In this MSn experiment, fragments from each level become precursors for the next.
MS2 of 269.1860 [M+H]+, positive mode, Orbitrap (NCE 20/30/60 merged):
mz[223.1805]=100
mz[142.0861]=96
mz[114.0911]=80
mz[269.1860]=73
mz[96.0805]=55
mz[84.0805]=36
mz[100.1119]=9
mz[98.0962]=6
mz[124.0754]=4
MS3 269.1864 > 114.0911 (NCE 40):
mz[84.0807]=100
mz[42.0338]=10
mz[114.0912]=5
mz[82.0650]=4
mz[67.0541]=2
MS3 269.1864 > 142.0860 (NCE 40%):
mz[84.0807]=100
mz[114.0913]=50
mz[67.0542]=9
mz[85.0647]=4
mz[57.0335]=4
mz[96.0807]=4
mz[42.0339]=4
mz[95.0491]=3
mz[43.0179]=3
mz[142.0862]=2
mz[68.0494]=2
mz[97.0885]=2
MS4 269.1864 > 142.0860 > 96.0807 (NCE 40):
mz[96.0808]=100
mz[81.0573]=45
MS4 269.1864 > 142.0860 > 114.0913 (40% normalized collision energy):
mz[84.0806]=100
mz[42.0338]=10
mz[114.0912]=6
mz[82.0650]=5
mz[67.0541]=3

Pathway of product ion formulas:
C14H25N2O3+ -(C8H13NO2)-> C6H12NO+
C14H25N2O3+ -(C7H13NO)-> C7H12NO2+ -(CH2O2)-> C6H10N+
C14H25N2O3+ -(C7H13NO)-> C7H12NO2+ -(CO)-> C6H12NO+
Question: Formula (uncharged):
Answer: C14H24N2O3
Question: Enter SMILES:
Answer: CC1CCN(C(=O)CN2CCCC2(C)C(=O)O)CC1
